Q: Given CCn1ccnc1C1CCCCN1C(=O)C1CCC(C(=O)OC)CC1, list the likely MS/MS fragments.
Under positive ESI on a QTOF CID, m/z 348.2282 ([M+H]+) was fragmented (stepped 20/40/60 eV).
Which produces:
# HIGH, 30-100%
97.0764 [C5H9N2+] 348.2290 [C19H30N3O3+]
# MID, 5-30%
81.0706 [C6H9+] 84.0814 [C5H10N+] 135.0921 [C8H11N2+] 163.1235 [C10H15N2+] 180.1500 [C10H18N3+]
# LOW, 0-5%
111.0920 [C6H11N2+]
